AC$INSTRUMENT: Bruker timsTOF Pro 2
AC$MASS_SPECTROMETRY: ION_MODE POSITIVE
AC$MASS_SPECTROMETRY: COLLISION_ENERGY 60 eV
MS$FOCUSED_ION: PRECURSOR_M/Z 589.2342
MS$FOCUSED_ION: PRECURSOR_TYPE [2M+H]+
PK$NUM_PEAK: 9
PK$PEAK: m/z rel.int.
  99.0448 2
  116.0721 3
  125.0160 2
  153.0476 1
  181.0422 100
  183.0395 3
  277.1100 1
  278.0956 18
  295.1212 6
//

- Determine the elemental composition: C15H19ClN2O2
- Annotated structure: CC(C)c1ccc(C(=O)NC2CCC(=O)NC2)cc1Cl
- Compound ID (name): 3-chloro-N-(6-oxopiperidin-3-yl)-4-(propan-2-yl)benzamide
